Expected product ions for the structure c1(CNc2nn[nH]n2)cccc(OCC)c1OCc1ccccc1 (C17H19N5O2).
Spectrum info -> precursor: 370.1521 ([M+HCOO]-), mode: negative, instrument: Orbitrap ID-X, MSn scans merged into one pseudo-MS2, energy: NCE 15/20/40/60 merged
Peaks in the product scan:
mass;RelativeIntensity
42.0095;15
83.0236;6
84.0314;3
93.0345;11
96.0316;3
121.0293;47
150.0685;25
161.0354;7
164.0714;4
216.0886;4
281.1292;5
324.1463;100
